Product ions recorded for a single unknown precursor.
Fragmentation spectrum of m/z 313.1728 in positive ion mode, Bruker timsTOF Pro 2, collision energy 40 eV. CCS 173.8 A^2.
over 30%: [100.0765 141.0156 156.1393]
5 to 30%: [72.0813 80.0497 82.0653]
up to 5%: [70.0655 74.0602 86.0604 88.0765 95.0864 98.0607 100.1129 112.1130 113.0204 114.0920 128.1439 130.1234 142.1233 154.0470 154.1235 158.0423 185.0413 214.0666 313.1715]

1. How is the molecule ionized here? [M+H]+
2. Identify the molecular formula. C16H22F2N2O2
3. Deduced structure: CC(C)CN1CCOC(CNC(=O)c2c(F)cccc2F)C1
4. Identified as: 2,6-difluoro-N-{[4-(2-methylpropyl)morpholin-2-yl]methyl}benzamide
